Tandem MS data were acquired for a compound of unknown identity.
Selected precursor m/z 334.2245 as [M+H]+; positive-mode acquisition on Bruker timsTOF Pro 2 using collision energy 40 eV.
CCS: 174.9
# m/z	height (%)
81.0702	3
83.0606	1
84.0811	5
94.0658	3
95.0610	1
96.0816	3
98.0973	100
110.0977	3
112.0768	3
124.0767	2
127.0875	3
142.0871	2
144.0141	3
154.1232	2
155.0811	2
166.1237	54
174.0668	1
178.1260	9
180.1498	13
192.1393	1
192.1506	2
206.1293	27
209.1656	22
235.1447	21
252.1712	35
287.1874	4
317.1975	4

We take [M+H]+, so the intact neutral weighs 334.2245 - 1.0073 = 333.2172 Da.
The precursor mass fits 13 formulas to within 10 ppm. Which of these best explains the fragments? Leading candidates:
C14H28FN5O3 -1.2 ppm, 69%
C17H27N5O2 +2.2 ppm, 95%
C15H32N3O3P -2.7 ppm, 69%
C14H31N5O2S -7.9 ppm, 69%
Result: C17H27N5O2 explains the most MS/MS signal at +2.2 ppm, RDBE 7.
Peak-by-peak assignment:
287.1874 C16H23N4O+, loss of CH5NO
252.1712 C13H22N3O2+, loss of C4H6N2
235.1447 C13H19N2O2+, loss of C4H9N3
209.1656 C12H21N2O+, loss of C5H7N3O
206.1293 C11H16N3O+, loss of C6H12N2O
180.1498 C10H18N3+, loss of C7H10N2O2
166.1237 C10H16NO+, loss of C7H12N4O
98.0973 C6H12N+, loss of C11H16N4O2
84.0811 C5H10N+, loss of C12H18N4O2; tetrahydropyridinium (piperidine type)
Fragment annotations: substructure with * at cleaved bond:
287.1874 *N1CCCC(C(=O)N2CCCCC2Cn2cc(C)cn2)C1
252.1712 *CC1CCCCN1C(=O)C1CCCN(C(N)=O)C1
235.1447 *CC1CCCCN1C(=O)C1CCCN(C(*)=O)C1
209.1656 *CC1CCCCN1C(=O)C1CCCN(*)C1
Everything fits Cc1cnn(CC2CCCCN2C(=O)C2CCCN(C(N)=O)C2)c1, a C17H27N5O2 molecule.
